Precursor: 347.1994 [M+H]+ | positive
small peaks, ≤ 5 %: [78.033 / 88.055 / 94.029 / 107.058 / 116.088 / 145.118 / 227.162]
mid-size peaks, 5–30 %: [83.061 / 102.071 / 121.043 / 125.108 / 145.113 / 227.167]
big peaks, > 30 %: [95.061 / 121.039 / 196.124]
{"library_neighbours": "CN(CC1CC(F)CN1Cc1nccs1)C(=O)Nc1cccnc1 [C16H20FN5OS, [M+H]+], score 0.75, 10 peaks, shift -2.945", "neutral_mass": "346.1917", "candidate_formulas": "C17H23FN6O (+1.1 ppm), C16H28ClFN4O (-4.2 ppm), C20H22N6 (+4.4 ppm), C16H27FN2O5 (+5.0 ppm); 37 CHNOPSFCl formulas within 10 ppm", "formula": "C17H23FN6O", "fragments": "196.124 C10H15FN3+; 121.039 C6H5N2O+; 95.061 C5H7N2+", "smiles": "CN(CC1CC(F)CN1Cc1nccn1C)C(=O)Nc1cccnc1", "instrument": "Bruker timsTOF Pro 2", "collision_energy": "40 eV", "ccs": "174.0"}
